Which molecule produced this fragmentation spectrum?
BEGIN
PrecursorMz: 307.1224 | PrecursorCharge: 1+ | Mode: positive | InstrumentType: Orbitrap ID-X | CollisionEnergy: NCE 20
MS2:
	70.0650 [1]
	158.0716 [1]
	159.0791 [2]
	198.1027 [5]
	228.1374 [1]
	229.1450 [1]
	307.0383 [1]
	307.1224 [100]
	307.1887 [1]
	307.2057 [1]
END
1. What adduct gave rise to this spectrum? [M+H]+
2. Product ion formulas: 198.1027 C12H12N3+
3. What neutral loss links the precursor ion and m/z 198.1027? C2H7NO2S
4. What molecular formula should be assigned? C14H18N4O2S
5. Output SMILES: CN(C1CCN(c2cnc3ccccc3n2)C1)S(C)(=O)=O
